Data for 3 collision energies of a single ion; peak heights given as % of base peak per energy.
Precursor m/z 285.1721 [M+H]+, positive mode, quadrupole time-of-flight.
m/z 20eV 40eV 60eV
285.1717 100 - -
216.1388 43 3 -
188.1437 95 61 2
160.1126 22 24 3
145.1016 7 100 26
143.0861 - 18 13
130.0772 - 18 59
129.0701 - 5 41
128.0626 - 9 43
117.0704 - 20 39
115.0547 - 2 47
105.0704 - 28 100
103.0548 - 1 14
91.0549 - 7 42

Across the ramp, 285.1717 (C16H21N4O+) is the base peak at the low end and 105.0704 (C8H9+) at the high end.
Formula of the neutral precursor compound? C16H20N4O. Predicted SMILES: Cc1ccccc1C1CCN(C(=O)C(C)n2cncn2)C1. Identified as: 1-[3-(2-methylphenyl)pyrrolidin-1-yl]-2-(1H-1,2,4-triazol-1-yl)propan-1-one.
